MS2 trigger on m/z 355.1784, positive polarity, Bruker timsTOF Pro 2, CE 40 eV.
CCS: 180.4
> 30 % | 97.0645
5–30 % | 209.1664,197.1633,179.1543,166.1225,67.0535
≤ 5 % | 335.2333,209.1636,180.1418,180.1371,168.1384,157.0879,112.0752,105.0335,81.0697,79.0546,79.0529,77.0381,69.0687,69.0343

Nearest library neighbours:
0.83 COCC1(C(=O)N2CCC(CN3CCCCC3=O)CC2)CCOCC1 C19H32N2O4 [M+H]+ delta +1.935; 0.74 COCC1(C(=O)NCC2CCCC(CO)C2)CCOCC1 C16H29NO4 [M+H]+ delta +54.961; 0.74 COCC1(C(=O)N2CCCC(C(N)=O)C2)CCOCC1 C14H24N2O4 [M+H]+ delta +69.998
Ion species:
[M+Na]+
Calculate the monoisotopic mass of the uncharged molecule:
332.1900
Possible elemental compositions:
C19H25FN2O2 (-2.5 ppm), C11H27ClF2N6O (-3.4 ppm), C21H29ClO (-4.6 ppm), C11H24N8O4 (-8.6 ppm); 27 CHNOPSFCl formulas within 10 ppm
Which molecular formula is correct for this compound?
C19H25FN2O2
For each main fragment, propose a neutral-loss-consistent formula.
179.1543 C11H19N2+, 166.1225 C10H16NO+, 97.0645 C6H9O+, 79.0546 C6H7+, 67.0535 C5H7+
Translate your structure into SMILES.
NC(=O)C(CNC1C2CCOC2C12CCC2)Cc1ccc(F)cc1
